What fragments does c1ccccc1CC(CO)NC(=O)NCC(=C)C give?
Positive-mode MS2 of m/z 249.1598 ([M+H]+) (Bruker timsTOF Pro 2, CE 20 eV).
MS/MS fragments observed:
high [30-100%]	91.054 [C7H7+] 117.070 [C9H9+] 152.107 [C9H14NO+] 249.160 [C14H21N2O2+]
mid [5-30%]	72.081 [C4H10N+] 134.097 [C9H12N+]
low [0-5%]	231.149 [C14H19N2O+]
CCS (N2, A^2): 156.2
